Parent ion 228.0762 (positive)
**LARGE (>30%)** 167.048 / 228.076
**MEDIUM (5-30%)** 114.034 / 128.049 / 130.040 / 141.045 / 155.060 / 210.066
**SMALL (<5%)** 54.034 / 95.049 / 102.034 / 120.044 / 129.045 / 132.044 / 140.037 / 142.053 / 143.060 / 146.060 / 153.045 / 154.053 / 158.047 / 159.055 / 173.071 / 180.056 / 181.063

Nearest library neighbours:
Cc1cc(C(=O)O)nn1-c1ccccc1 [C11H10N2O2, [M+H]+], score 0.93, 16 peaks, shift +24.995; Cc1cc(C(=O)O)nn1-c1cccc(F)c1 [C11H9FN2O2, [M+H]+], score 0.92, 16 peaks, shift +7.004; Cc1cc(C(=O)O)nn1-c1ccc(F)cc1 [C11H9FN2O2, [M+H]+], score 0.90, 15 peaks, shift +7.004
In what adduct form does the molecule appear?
[M+H]+
Calc. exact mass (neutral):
227.0695
What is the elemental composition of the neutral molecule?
C12H9N3O2
Molecular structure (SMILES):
c1cc(C#N)cc(-n2nc(C(=O)O)cc2C)c1
Instrument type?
Orbitrap ID-X
Collision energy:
NCE 20/60 merged
